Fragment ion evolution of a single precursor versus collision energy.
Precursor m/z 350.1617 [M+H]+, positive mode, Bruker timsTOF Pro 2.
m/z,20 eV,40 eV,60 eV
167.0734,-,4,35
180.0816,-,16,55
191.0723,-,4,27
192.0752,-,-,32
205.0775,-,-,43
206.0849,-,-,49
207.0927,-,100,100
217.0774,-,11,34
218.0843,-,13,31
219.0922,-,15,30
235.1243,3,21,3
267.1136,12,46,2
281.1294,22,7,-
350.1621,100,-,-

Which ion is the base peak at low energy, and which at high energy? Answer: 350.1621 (C19H20N5O2+) and 207.0927 (C14H11N2+), respectively.
Fragments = 267.1136 C16H15N2O2+, 235.1243 C16H15N2+, 219.0922 C15H11N2+, 207.0927 C14H11N2+, 206.0849 C14H10N2+, 205.0775 C14H9N2+, 180.0816 C13H10N+, 167.0734 C12H9N+
Formula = C19H19N5O2
Smiles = CCN1CC(=Cc2cnnn2C)c2nc3ccccc3c(C(=O)O)c2C1
